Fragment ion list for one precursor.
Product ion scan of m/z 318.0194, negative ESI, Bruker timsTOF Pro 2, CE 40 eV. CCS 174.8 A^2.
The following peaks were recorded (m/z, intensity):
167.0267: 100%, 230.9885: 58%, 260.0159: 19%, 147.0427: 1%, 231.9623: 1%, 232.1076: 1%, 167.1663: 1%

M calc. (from [M-H]-): 318.0194 + 1.0073 = 319.0267 Da
Taking C12H14ClNO5S from the 75 candidates at 10 ppm (-4.5 ppm error, RDBE 6).
Fragment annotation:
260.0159 C10H11ClNO3S-, loss of C2H2O2
230.9885 C9H8ClO3S-, loss of C3H5NO2
167.0267 C9H8ClO-, loss of C3H5NO4S
Bond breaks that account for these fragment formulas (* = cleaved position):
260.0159 *N(C)S(=O)(=O)c1cc(Cl)c2c(c1)CC(C)O2
230.9885 *S(=O)(=O)c1cc(Cl)c2c(c1)CC(C)O2
167.0267 *c1cc(Cl)c2c(c1)CC(C)O2
The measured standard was 2-(N-methyl-7-chloro-2-methyl-2,3-dihydro-1-benzofuran-5-sulfonamido)acetic acid (C12H14ClNO5S), SMILES CC1Cc2cc(S(=O)(=O)N(C)CC(=O)O)cc(Cl)c2O1.
